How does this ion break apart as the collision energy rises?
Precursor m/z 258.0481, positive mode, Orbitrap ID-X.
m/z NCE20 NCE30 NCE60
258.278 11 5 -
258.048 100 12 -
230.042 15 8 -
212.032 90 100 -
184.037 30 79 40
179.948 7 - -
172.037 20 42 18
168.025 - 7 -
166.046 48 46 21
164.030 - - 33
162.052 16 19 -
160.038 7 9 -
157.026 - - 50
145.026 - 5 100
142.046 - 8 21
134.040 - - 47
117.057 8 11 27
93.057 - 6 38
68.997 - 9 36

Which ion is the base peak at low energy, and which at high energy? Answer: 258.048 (C10H7F3N3O2+) and 145.026 (C7H4F3+), respectively.
What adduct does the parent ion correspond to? [M+H]+
For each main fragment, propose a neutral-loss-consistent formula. 145.026 C7H4F3+
So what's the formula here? C10H6F3N3O2
Output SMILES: O=C(O)c1cn(-c2cccc(C(F)(F)F)c2)nn1
Library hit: 1-[3-(trifluoromethyl)phenyl]-1H-1,2,3-triazole-4-carboxylic acid
